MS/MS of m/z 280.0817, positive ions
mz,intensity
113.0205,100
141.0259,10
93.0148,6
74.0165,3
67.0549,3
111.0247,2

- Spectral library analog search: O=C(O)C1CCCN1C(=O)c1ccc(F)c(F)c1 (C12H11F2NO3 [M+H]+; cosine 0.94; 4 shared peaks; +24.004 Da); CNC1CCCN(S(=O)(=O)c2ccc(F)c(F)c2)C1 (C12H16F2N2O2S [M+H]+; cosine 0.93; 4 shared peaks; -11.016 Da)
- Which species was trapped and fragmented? [M+H]+
- Which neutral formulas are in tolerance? C9H10ClN9 (-1.2 ppm), C11H15F2NO3S (+1.3 ppm), C14H14FNO2S (+5.4 ppm), C7H15F2NO8 (-7.7 ppm); 28 CHNOPSFCl formulas within 10 ppm
- Candidate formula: C11H15F2NO3S
- Interpreted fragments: 113.0205 C6H3F2+
- m/z 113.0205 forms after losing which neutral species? C5H13NO3S
- Detected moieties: alcohol; sulfonamide; benzene ring; aryl fluoride
- In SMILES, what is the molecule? CCC(CCO)NS(=O)(=O)c1ccc(F)c(F)c1
- What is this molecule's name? 3,4-difluoro-N-(1-hydroxypentan-3-yl)benzene-1-sulfonamide
- Instrument: Bruker timsTOF Pro 2
- Which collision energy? 60 eV
- Collision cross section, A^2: 154.5
